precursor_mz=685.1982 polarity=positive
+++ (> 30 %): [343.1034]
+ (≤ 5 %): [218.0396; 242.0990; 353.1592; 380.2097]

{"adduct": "[2M+H]+", "neutral_mass": "342.0951", "formula": "C17H15FN4OS", "rdbe": "12", "instrument": "Bruker timsTOF Pro 2", "collision_energy": "20 eV", "ccs": "253.4"}
